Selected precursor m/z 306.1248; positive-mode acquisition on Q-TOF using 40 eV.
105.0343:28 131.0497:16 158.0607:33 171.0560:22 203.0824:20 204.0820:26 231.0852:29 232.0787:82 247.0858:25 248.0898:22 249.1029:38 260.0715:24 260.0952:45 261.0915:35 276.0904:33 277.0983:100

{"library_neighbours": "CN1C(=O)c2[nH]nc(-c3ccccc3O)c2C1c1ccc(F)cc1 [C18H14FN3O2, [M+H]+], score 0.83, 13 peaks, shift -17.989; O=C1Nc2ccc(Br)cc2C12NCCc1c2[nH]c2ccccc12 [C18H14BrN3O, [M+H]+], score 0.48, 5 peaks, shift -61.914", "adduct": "[M+H]+", "formula": "C18H15N3O2", "smiles": "CN1C(=O)c2[nH]nc(-c3ccccc3O)c2C1c1ccccc1"}
